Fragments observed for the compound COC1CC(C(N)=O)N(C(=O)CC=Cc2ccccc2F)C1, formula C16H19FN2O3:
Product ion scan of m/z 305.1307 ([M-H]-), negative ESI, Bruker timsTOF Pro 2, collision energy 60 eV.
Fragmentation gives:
intense (> 30 %): 111.058	115.055 [C9H7-]
moderate (5–30 %): 66.035 [C4H4N-]	141.035 [C10H5O-]	143.081 [C6H11N2O2-]	170.062
faint (≤ 5 %): 113.038	141.031
